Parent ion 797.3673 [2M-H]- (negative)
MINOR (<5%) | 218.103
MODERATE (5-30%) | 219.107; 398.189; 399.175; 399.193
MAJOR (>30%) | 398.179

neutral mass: 399.1871
formula: C21H23F2N5O
groups: amide; benzene ring; pyrrolidine; pyrazole; aryl fluoride
smiles: Cc1nn(C)c(C)c1-c1cc(C(=O)N2CCCC2Cc2cc(F)ccc2F)[nH]n1
instrument: Bruker timsTOF Pro 2
collision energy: stepped 20/40/60 eV
